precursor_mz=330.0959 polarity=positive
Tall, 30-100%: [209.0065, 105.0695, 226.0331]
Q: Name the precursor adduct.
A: [M+H]+
Q: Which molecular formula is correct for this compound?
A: C18H16FNO2S
Q: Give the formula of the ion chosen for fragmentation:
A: C18H17FNO2S+
Q: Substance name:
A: 4-fluoro-3-methoxy-N-(1-phenylethyl)-1-benzothiophene-2-carboxamide
Q: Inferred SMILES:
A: COc1c(C(=O)NC(C)c2ccccc2)sc2cccc(F)c12
Q: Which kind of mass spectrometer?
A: Orbitrap ID-X
Q: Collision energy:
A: NCE 30%
